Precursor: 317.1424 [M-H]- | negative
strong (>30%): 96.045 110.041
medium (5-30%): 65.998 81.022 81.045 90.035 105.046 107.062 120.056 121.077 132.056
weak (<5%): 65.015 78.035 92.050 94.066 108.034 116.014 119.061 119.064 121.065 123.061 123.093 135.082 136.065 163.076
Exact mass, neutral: 318.1492. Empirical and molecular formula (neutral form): C16H19FN4O2. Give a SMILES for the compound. Cn1cc(C2(C)CN(C(=O)Nc3ccccc3F)CCO2)cn1. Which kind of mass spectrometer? Bruker timsTOF Pro 2. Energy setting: 60 eV. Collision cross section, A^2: 173.3.
